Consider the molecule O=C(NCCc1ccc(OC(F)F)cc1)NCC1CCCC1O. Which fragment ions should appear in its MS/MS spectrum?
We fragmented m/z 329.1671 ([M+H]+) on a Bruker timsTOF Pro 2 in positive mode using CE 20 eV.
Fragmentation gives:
311.1572 100 C16H21F2N2O2+
116.1078 60 C6H14NO+
98.0973 51 C6H12N+
188.0888 25 C9H12F2NO+
171.0624 16 C9H9F2O+
329.1675 14 C16H23F2N2O3+
81.0709 7 C6H9+
271.1448 3
CCS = 168.1
